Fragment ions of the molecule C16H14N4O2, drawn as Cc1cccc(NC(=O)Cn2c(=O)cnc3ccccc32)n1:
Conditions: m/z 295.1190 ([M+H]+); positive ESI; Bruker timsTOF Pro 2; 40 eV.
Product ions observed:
129.045 (999, C8H5N2+), 159.056 (989, C9H7N2O+), 130.029 (310, C8H4NO+), 109.076 (273, C6H9N2+), 149.071 (139, C8H9N2O+), 102.034 (66), 92.050 (62, C6H6N+), 121.077 (55, C7H9N2+), 187.051 (37, C10H7N2O2+), 132.045 (26, C8H6NO+)
